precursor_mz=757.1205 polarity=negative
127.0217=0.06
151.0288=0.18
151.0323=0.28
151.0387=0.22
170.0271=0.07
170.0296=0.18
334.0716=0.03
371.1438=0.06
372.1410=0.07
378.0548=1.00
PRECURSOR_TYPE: [2M-H]-
Proposed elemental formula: C18H18ClNO4S
Determine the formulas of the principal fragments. 170.0271 C7H8NO2S-, 151.0323 C9H8Cl-, 127.0217 C6H7OS-
What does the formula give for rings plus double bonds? 10
Substructures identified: carboxylic acid; amide; methoxy; benzene ring; pyrrolidine; thiophene; aryl chloride
Putative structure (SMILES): COCc1csc(C(=O)N2CC(C(=O)O)C(c3ccc(Cl)cc3)C2)c1
Instrument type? Bruker timsTOF Pro 2
Collision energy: stepped 20/40/60 eV
Collision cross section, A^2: 267.9
